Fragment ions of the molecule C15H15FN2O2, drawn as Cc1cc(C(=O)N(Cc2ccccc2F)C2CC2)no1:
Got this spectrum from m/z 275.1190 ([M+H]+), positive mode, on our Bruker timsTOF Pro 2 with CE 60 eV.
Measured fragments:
strong (>30%): 83.0292 109.0452 [C7H6F+]
weak (<5%): 89.0387 [C7H5+]
CCS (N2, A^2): 158.1
